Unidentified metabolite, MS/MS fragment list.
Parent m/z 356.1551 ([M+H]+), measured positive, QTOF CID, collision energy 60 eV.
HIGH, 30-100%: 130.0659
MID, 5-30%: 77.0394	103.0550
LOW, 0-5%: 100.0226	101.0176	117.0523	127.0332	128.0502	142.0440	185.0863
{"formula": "C18H21N5OS", "smiles": "Cc1nsc(N2CCN(C(=O)CCn3ccc4ccccc43)CC2)n1"}
